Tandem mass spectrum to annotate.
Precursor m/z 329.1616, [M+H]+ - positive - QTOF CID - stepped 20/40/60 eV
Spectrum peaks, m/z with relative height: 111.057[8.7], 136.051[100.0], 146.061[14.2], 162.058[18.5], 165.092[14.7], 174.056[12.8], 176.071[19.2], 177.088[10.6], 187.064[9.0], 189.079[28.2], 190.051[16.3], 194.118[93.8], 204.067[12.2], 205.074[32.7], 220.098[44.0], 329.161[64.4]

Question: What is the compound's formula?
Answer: C17H20N4O3
Question: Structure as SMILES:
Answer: COc1cc2c(cc1OC)CN(C(=O)Nc1ccnc(C)n1)CC2
